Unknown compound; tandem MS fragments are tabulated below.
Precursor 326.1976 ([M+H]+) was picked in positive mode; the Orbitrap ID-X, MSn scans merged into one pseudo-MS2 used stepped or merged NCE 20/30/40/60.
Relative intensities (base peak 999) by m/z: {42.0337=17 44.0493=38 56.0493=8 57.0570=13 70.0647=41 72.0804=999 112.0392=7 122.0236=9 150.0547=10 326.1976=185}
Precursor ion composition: C18H24N5O+. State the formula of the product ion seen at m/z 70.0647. C4H8N+. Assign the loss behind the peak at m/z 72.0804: C14H14N4O. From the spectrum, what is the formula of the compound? C18H23N5O. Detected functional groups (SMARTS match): amide, tertiary amine, benzene ring, imidazole. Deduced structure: c1cc(NC(=O)CCn2cccc2)cc2ncn(CCN(C)C)c12.
